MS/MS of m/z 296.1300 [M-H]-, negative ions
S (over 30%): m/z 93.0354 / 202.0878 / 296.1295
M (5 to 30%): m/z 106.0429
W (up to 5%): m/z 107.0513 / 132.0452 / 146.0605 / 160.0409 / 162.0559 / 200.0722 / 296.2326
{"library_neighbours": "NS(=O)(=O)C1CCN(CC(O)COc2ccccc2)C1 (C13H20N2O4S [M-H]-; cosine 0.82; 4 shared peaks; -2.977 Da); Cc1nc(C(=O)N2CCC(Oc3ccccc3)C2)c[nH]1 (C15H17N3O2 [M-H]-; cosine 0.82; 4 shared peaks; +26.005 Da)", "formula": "C18H19NO3", "precursor_ion": "C18H18NO3-", "fragments": "202.0878 C12H12NO2-, 106.0429 C7H6O-, 93.0354 C6H5O-", "rdbe": "10", "groups": "amide; phenol; benzene ring; pyrrolidine", "smiles": "Cc1ccc(C(=O)N2CCC(Oc3ccccc3)C2)cc1O", "instrument": "Bruker timsTOF Pro 2", "collision_energy": "20/40/60 eV combined", "ccs": "179.6"}
